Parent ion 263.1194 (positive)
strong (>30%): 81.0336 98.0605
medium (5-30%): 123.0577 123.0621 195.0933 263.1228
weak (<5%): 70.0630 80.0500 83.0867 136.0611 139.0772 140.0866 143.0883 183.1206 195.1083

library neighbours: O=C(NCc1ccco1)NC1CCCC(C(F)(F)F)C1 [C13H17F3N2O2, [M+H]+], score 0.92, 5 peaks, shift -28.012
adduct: [M+H]+
candidate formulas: C15H19O2P (-0.5 ppm), C16H19ClO (-1.2 ppm), C14H15FN2O2 (+1.4 ppm); 17 CHNOPSFCl formulas within 10 ppm
formula: C14H15FN2O2
fragments: 123.0621 C8H8F+, 98.0605 C5H8NO+, 81.0336 C5H5O+
rdbe: 8
groups: urea; benzene ring; furan; aryl fluoride
smiles: O=C(NCCc1ccccc1F)NCc1ccco1
name: 1-[2-(2-fluorophenyl)ethyl]-3-[(furan-2-yl)methyl]urea
instrument: Bruker timsTOF Pro 2
collision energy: 20 eV
ccs: 153.7
